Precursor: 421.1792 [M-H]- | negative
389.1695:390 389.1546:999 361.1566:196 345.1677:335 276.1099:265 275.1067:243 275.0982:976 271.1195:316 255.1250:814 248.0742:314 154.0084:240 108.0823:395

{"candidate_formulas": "C25H22N6O (+2.3 ppm), C21H30N2O5S (-2.5 ppm), C19H27ClN6O3 (+7.5 ppm), C13H28ClN10O2P (+9.9 ppm); 152 CHNOPSFCl formulas within 10 ppm", "formula": "C21H30N2O5S", "fragments": "389.1546 C20H25N2O4S-; 276.1099 C15H18NO2S-; 248.0742 C13H14NO2S-; 154.0084 C7H6O2S-; 108.0823 C7H10N-", "smiles": "COC(=O)C1(NC(=O)CCc2ccc(S(=O)(=O)N3CCCC3)cc2)CCCCC1", "instrument": "Bruker timsTOF Pro 2", "collision_energy": "40 eV", "ccs": "195.3"}
